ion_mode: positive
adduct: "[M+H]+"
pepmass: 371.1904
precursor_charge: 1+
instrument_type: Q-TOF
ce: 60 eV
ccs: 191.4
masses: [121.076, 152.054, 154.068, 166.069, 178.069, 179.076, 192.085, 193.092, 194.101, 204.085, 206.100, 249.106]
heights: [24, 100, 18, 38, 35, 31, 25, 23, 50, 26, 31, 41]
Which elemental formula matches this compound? C20H26N4OS. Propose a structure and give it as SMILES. CNc1ccc(NC(=O)N2CCCC(c3nc4c(s3)CCCC4)C2)cc1.
